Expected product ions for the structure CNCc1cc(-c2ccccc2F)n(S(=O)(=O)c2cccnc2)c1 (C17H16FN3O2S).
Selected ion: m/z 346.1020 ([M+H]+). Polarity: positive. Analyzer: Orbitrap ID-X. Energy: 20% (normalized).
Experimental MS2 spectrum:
big peaks (30-100%): [173.0639	315.0603 [C16H12FN2O2S+]]
mid-size peaks (5-30%): [78.0339 [C5H4N+]	160.0559 [C10H7FN+]	188.0509	189.0586	251.0983]
small peaks (0-5%): [96.0444	126.0009 [C5H4NOS+]	141.9959 [C5H4NO2S+]]
